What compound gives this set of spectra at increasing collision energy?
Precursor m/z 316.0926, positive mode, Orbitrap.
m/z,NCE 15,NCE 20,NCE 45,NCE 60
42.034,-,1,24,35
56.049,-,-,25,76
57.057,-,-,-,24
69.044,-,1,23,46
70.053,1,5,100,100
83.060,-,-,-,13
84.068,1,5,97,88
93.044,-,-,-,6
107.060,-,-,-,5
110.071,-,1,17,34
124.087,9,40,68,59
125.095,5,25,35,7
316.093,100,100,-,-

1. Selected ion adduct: [M+H]+
2. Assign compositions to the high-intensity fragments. 124.087 C6H10N3+; 110.071 C5H8N3+; 83.060 C4H7N2+
3. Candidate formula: C13H15F2N3O2S
4. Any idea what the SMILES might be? CCc1nn(C)cc1NS(=O)(=O)c1cc(C)c(F)cc1F
5. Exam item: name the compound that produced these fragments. N-(3-ethyl-1-methyl-1H-pyrazol-4-yl)-2,4-difluoro-5-methylbenzene-1-sulfonamide
